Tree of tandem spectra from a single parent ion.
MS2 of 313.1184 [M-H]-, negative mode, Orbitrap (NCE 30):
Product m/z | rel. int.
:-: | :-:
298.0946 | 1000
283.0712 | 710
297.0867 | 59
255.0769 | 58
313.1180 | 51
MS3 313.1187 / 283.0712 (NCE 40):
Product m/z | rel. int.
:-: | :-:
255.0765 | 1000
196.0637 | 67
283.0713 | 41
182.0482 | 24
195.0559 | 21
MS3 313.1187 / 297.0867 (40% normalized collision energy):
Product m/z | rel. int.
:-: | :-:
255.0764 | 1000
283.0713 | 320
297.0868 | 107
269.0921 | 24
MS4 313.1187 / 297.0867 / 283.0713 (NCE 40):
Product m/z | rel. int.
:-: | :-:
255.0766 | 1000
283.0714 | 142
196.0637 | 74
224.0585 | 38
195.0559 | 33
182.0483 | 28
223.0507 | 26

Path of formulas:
C17H17N2O4-, minus C2H6 gives C15H11N2O4-
C17H17N2O4-, minus CH4 gives C16H13N2O4-, minus CH2 gives C15H11N2O4-
Assigned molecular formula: C17H18N2O4
Identify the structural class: Organoheterocyclic compounds > Indoles and derivatives > Pyridoindoles
Assigned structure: CCc1c(C(=O)OC)ncc2[nH]c3cc(OC)c(OC)cc3c12
Compound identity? DMCM
